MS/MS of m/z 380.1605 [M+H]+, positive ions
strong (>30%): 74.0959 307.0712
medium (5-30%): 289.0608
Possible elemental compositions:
C21H21N3O4 (0.0 ppm), C14H27ClN5O3P (-2.1 ppm), C16H22ClN7O2 (+2.3 ppm), C18H22FN3O5 (-3.0 ppm); 45 CHNOPSFCl formulas within 5 ppm
Empirical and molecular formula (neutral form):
C21H21N3O4
Formula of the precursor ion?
C21H22N3O4+
Annotate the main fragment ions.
307.0712 C17H11N2O4+, 289.0608 C17H9N2O3+, 74.0959 C4H12N+
What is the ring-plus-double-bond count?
13
Elucidated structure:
CCN(CC)C(=O)c1ccccc1NC(=O)CN1C(=O)c2ccccc2C1=O
Instrument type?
Orbitrap ID-X
CE:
NCE 20
